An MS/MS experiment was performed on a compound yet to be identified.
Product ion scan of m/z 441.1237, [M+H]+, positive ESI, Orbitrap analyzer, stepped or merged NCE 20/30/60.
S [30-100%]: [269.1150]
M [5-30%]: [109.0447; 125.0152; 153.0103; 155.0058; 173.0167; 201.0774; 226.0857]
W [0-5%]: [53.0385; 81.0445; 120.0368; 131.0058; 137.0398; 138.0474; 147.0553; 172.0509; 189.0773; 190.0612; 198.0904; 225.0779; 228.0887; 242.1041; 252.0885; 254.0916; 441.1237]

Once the [M+H]+ adduct is accounted for, M = 441.1237 - 1.0073 = 440.1164 Da.
Mass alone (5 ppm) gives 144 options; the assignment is C21H18ClFN6O2, error +0.1 ppm, RDBE 15.
Proposed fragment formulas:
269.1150 C13H13N6O+, loss of C8H6ClFO
201.0774 C10H9N4O+, loss of C11H10ClFN2O
173.0167 C8H7ClFO+, loss of C13H12N6O
155.0058 C8H5ClF+, loss of C13H14N6O2
153.0103 C8H6ClO+, loss of C13H13FN6O
125.0152 C7H6Cl+, loss of C14H13FN6O2; chlorobenzyl
109.0447 C7H6F+, loss of C14H13ClN6O2; fluorobenzyl
Substructure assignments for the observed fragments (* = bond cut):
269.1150 *n1ccc(-c2ccnc(Nc3ccnn3C)n2)cc1=O
173.0167 *C(CO)c1ccc(Cl)c(F)c1
155.0058 *CC(*)c1ccc(Cl)c(F)c1
153.0103 *c1cc(C(*)CO)ccc1Cl
Name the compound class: Diazines / Pyrimidines and pyrimidine derivatives
This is Ravoxertinib (C21H18ClFN6O2): Cn1nccc1Nc1nccc(-c2ccn(C(CO)c3ccc(Cl)c(F)c3)c(=O)c2)n1
The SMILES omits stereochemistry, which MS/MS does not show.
